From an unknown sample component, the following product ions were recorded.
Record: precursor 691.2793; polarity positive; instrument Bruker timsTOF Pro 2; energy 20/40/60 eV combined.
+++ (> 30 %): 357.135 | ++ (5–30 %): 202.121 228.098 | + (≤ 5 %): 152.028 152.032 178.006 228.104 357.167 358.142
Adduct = [2M+Na]+
Neutral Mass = 334.1463
Fragments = 202.121 C11H17NNaO+
Formula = C16H22N4O2S
Smiles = CCc1nnc(NC(=O)NC(c2ccccc2)C(C)(C)CO)s1
Name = 3-(5-ethyl-1,3,4-thiadiazol-2-yl)-1-(3-hydroxy-2,2-dimethyl-1-phenylpropyl)urea
